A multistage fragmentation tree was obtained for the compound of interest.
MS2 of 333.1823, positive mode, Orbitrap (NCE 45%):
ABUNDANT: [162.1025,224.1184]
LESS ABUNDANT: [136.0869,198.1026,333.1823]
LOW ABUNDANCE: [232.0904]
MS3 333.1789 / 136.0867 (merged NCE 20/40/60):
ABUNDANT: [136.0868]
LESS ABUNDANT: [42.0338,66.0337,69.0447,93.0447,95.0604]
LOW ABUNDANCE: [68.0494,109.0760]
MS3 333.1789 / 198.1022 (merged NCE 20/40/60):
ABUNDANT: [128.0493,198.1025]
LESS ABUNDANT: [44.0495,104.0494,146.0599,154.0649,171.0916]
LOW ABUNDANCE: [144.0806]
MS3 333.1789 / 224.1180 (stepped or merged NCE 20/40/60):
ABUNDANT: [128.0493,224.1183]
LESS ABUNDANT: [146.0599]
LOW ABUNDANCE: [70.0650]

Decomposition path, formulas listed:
C19H21N6+, minus C12H11N3 gives C7H10N3+
C19H21N6+, minus C7H9N3 gives C12H12N3+
C19H21N6+, minus C5H7N3 gives C14H14N3+
- Which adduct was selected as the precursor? [M+H]+
- Formula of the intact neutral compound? C19H20N6
- Structure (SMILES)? Cc1nccc(N2CCN(c3cc(-c4ccccc4)ncn3)CC2)n1
